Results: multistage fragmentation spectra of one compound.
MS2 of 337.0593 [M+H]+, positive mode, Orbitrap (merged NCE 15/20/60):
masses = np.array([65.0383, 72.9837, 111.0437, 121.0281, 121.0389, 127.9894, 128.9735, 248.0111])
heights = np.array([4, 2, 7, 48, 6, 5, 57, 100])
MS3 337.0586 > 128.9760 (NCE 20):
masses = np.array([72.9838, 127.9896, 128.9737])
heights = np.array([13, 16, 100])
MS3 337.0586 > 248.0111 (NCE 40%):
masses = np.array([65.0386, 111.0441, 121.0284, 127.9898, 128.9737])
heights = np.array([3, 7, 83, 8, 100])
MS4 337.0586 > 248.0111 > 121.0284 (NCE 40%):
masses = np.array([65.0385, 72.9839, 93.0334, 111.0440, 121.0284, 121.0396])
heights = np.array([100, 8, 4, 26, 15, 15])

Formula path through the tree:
C15H14ClN2O5+ -(C3H7NO2)-> C12H7ClNO3+
1. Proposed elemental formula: C15H13ClN2O5
2. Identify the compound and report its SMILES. O=C(O)CCNC(=O)c1ccc(NC(=O)c2ccc(Cl)o2)cc1
